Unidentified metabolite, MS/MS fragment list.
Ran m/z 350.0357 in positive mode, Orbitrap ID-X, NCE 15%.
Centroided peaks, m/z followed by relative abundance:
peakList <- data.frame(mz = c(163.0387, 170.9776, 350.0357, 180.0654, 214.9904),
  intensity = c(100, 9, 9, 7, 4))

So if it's [M+H]+, the molecule itself is 350.0357 - 1.0073 = 349.0284 Da.
Exam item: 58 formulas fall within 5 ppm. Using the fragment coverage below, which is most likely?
C14H14Cl2FNO4 +0.1 ppm, 100%
C14H12N3O4PS -0.5 ppm, 100%
C11H11NO12 +0.9 ppm, 100%
C13H8FN5O4S +0.9 ppm, 100%
C15H12ClN3O3S -1.0 ppm, 100%
Tie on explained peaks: C15H12ClN3O3S vs C11H11NO12. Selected C15H12ClN3O3S at -1.0 ppm, RDBE 11.
Product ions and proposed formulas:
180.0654 C9H10NO3+, loss of C6H3ClN2S
170.9776 C6H4ClN2S+, loss of C9H9NO3
163.0387 C9H7O3+, loss of C6H6ClN3S
Our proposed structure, O=C(NC(=S)Nc1ccc(Cl)cn1)c1ccc2c(c1)OCCO2, matches the formula C15H12ClN3O3S.
